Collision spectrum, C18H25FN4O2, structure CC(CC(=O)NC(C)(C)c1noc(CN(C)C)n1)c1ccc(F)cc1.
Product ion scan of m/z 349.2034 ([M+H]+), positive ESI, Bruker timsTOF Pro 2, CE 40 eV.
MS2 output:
58.0652 4 C3H8N+
84.0808 60 C5H10N+
85.0763 70 C4H9N2+
86.0603 6 C4H8NO+
96.0793 4 C6H10N+
97.0767 10 C5H9N2+
98.0719 23 C4H8N3+
103.0537 5 C8H7+
103.0559 4
111.0546 5 C5H7N2O+
123.0602 39 C8H8F+
124.0760 3 C7H10NO+
125.0359 46
138.0915 28
139.0871 100 C7H11N2O+
140.0862 3 C8H11FN+
141.0963 3
156.0928 3
166.0874 9
167.0818 45 C8H11N2O2+
